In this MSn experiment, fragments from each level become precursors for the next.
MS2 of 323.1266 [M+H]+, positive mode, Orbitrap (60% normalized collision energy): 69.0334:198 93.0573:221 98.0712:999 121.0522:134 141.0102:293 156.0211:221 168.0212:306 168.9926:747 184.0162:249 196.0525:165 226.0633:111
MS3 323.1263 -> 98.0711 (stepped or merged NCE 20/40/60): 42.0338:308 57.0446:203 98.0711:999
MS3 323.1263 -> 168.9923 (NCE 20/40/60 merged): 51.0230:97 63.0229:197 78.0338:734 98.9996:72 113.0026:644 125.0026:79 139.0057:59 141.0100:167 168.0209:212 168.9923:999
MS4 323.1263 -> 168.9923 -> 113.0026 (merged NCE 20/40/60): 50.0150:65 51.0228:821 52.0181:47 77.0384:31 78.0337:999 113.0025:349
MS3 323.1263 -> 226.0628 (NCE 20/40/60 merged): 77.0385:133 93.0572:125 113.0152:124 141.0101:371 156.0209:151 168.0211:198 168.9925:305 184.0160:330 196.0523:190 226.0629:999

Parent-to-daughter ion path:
C15H20ClN4O2+ -(C11H12ClNO2)-> C4H8N3+
C15H20ClN4O2+ -(C8H16N3)-> C7H4ClNO2+ -(C2O2)-> C5H4ClN+
C15H20ClN4O2+ -(C4H7N3)-> C11H13ClNO2+
Formula: C15H19ClN4O2
Smiles: COc1ccc(Cl)cc1NC(=O)C(C)Cn1nc(C)nc1C
